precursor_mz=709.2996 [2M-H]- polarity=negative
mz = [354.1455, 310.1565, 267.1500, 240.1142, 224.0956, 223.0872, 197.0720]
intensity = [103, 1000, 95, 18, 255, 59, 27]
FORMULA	C19H21N3O4
FRAGMENTS	354.1455 C19H20N3O4-, 310.1565 C18H20N3O2-, 223.0872 C14H11N2O-
RDBE	11
GROUPS	carboxylic acid; amide; benzene ring; pyridine
SMILES	c1cc(C(C)NC(=O)C(C)(C)C(=O)O)ccc1NC(=O)c1ccncc1
INSTRUMENT	Bruker timsTOF Pro 2
COLLISION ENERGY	40 eV
CCS	257.5
